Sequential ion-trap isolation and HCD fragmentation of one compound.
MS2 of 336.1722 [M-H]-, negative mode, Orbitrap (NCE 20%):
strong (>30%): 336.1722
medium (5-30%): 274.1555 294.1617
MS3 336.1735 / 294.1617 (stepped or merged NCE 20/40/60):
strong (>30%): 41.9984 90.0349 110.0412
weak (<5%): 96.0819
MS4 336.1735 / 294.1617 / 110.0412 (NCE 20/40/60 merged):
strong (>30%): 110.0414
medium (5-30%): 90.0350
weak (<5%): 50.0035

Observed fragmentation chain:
C17H23FN3O3-, minus C2H2O gives C15H21FN3O2-, minus C9H16N2O2 gives C6H5FN-
Formula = C17H24FN3O3
Smiles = CCC(CO)N1CCN(C(=O)c2cc(NC(C)=O)ccc2F)CC1
